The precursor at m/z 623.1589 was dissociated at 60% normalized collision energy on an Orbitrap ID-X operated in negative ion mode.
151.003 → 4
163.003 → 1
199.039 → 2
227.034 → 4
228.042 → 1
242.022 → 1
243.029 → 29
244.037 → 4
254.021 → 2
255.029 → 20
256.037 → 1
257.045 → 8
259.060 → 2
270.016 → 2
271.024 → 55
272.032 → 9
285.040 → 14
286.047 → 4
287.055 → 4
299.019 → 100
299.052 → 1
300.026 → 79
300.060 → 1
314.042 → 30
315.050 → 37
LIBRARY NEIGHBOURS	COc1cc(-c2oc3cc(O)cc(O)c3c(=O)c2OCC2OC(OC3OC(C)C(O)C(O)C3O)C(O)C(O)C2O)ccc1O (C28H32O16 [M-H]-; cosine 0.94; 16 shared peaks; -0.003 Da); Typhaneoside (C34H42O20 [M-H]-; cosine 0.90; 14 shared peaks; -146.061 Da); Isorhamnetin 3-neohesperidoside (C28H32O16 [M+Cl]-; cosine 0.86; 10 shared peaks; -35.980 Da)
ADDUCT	[M-H]-
FORMULA	C28H32O16
FRAGMENTS	315.050 C16H11O7-; 314.042 C16H10O7-; 300.026 C15H8O7-; 299.019 C15H7O7-; 271.024 C14H7O6-
DIAGNOSTIC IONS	151.003 = flavonoid A-ring RDA ion (1,3A-)
RDBE	13
SMILES	COc1cc(-c2oc3cc(O)cc(O)c3c(=O)c2OC2OC(COC3OC(C)C(O)C(O)C3O)C(O)C(O)C2O)ccc1O
REPORTED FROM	Calendula officinalis, Ginkgo biloba, Artemisia capillaris, Nitraria retusa, among others
